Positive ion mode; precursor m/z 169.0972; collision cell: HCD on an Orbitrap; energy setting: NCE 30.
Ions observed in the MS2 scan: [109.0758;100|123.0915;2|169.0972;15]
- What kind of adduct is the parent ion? [M+H]+
- Based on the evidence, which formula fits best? C8H12N2O2
- Any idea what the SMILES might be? C(Cc1cnn(C)c1C)C(=O)O
- Substance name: 3-(1,5-dimethyl-1H-pyrazol-4-yl)propanoic acid
